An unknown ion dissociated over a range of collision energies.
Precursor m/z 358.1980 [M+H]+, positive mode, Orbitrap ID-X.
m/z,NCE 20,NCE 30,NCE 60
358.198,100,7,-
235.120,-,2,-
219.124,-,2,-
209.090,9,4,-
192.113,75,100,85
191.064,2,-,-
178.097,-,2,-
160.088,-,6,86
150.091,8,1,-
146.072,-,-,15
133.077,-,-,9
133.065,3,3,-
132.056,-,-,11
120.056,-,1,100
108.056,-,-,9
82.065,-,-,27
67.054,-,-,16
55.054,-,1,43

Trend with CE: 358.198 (C17H24N7O2+) dominant early, 120.056 (C6H6N3+) dominant late.
1. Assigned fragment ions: 192.113 C10H14N3O+; 160.088 C9H10N3+; 146.072 C8H8N3+; 120.056 C6H6N3+; 82.065 C5H8N+; 67.054 C5H7+; 55.054 C4H7+
2. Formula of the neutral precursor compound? C17H23N7O2
3. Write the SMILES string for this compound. COC1CC(CNC(=O)c2cn(CC3CC3)nn2)N(c2ccncn2)C1
